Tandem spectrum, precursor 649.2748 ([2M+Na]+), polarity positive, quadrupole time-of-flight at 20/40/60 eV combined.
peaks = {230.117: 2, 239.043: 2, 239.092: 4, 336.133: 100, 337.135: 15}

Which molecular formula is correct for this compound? C17H19N3O3
Major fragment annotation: 336.133 C17H19N3NaO3+
Compound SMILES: Cc1nc(COc2ccccc2C(=O)N2CC3CCC2C3)no1
